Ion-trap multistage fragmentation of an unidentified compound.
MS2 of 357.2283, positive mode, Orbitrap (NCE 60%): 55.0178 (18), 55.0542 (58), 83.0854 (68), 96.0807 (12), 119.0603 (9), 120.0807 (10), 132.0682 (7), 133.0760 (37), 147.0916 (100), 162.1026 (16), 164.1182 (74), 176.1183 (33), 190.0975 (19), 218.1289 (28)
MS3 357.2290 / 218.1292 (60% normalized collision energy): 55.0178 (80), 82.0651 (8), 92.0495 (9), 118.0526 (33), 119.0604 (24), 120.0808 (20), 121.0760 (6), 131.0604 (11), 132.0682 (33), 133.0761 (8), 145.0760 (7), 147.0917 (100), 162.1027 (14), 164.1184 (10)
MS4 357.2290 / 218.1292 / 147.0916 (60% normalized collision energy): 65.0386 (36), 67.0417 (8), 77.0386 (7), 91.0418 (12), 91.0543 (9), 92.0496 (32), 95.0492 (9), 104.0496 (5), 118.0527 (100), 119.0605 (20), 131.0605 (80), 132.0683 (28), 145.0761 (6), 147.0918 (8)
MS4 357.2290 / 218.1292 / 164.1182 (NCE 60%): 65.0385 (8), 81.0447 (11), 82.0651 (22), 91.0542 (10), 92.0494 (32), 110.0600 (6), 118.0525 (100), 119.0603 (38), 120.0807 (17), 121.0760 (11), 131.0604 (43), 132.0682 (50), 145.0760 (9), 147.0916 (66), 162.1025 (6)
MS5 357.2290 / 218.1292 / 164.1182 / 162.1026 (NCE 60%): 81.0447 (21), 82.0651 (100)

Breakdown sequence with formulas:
C20H29N4O2+, minus C8H13NO gives C12H16N3O+, minus C3H5NO gives C9H11N2+
C20H29N4O2+, minus C8H13NO gives C12H16N3O+, minus C3H2O gives C9H14N3+, minus H2 gives C9H12N3+
{"adduct": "[M+H]+", "formula": "C20H28N4O2", "smiles": "O=C(C1CN(C(=O)C2CCCCC2)C1)N1CCC(c2ccncn2)CC1"}
